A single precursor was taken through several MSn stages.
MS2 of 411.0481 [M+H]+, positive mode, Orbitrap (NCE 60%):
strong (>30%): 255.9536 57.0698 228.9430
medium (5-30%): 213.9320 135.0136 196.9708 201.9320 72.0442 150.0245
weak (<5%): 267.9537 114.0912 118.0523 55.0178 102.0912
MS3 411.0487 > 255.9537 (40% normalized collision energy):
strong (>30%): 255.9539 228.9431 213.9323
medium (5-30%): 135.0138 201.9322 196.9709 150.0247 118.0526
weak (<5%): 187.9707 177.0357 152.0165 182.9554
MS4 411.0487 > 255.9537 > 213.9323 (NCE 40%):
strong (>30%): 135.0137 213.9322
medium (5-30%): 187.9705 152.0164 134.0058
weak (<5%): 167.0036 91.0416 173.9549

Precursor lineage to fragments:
C16H20BrN4O2S+ -(C8H13NO2)-> C8H7BrN3S+ -(CH2N2)-> C7H5BrNS+
FORMULA	C16H19BrN4O2S
SMILES	CC(C)(C)C(=O)NCCC(=O)Nc1nc(-c2ccc(Br)cn2)cs1
